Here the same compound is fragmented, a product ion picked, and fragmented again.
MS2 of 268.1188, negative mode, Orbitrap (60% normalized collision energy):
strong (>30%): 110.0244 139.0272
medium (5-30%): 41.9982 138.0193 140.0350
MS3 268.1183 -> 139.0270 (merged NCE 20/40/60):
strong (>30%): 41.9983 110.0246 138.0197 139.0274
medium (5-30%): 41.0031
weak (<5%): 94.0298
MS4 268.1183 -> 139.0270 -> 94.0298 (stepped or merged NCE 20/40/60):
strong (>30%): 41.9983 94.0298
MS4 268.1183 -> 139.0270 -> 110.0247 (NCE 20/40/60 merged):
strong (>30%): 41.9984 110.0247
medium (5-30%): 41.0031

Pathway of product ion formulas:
C13H18NO5- -(C7H13O2)-> C6H5NO3- -(CHO2)-> C5H4NO-
C13H18NO5- -(C7H13O2)-> C6H5NO3- -(CHO)-> C5H4NO2-
What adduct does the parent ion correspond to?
[M-H]-
Which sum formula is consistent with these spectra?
C13H19NO5
2D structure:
COC(O)(CC(C)C)C1Oc2cc(C)[nH]c(=O)c2O1
So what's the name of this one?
2-(1-hydroxy-1-methoxy-3-methylbutyl)-6-methyl-5H-[1,3]dioxolo[4,5-c]pyridin-4-one
